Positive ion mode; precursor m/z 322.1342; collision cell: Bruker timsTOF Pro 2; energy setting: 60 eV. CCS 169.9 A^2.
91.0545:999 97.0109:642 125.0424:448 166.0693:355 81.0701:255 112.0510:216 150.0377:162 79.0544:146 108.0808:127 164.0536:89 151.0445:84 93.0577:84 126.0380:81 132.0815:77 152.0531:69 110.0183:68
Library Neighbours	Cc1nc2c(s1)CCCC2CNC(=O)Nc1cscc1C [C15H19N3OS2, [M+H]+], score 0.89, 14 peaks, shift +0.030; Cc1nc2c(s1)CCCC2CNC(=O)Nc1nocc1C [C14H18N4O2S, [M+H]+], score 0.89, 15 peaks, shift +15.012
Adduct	[M+H]+
Formula	C14H19N5O2S
Smiles	Cc1nc2c(s1)CCCC2CNC(=O)Cn1ncn(C)c1=O
